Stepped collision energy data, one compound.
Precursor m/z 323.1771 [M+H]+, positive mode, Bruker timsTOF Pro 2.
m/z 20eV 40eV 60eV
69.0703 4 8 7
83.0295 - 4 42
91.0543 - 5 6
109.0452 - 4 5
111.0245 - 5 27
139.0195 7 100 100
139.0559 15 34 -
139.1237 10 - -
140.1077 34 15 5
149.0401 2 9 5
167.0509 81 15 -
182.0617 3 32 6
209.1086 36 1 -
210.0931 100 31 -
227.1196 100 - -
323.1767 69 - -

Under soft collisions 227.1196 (C11H16FN2O2+) leads; under hard collisions 139.0195 (C7H4FO2+) leads.
- Give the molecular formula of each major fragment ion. 227.1196 C11H16FN2O2+, 210.0931 C11H13FNO2+, 209.1086 C11H14FN2O+, 182.0617 C9H9FNO2+, 167.0509 C9H8FO2+, 140.1077 C8H14NO+, 139.0559 C8H8FO+, 139.0195 C7H4FO2+
- Molecular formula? C17H23FN2O3
- Translate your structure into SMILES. CCOc1c(F)cccc1C(=O)NCCNC(=O)C1CCCC1
